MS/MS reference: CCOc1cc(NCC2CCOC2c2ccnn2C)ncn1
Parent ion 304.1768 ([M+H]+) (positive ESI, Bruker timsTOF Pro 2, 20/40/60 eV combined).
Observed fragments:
High (above 30% of base peak): 124.051 152.082 153.103 | Mid (5-30%): 122.084 123.092 135.092 165.102 304.177
CCS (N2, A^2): 169.1
